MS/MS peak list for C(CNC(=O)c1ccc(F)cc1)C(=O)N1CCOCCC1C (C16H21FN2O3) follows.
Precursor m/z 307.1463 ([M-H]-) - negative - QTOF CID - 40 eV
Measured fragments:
STRONG [30-100%]	138.036 [C7H5FNO-] 84.082 [C5H10N-]
MEDIUM [5-30%]	95.030 [C6H4F-]
WEAK [0-5%]	100.043 114.090
Collision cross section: 171.4
